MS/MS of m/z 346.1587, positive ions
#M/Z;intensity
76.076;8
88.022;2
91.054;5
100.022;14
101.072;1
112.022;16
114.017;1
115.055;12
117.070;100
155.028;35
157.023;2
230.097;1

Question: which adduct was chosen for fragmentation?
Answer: [M+H]+
Question: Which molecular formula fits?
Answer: C18H23N3O2S
Question: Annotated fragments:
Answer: 155.028 C6H7N2OS+, 117.070 C9H9+, 112.022 C5H6NS+
Question: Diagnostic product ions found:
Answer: 91.054 = benzyl/tropylium
Question: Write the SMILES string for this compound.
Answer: Cc1ncc(CNC(=O)N(CCCO)C2CCc3ccccc32)s1
Question: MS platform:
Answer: Bruker timsTOF Pro 2
Question: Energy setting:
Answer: 40 eV
Question: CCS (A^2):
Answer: 186.3
